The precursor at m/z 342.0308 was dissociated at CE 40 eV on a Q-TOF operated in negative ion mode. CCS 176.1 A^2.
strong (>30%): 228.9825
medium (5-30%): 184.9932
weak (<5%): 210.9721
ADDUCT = [M-H]-
NEUTRAL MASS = 343.0378
FORMULA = C15H15Cl2NO4
PRECURSOR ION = C15H14Cl2NO4-
FRAGMENTS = 210.9721 C10H5Cl2O-, 184.9932 C9H7Cl2-
SMILES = c1(Cl)ccc(C2CC2C(=O)N2CCOCC2C(=O)O)cc1Cl
NAME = 4-[2-(3,4-dichlorophenyl)cyclopropanecarbonyl]morpholine-3-carboxylic acid
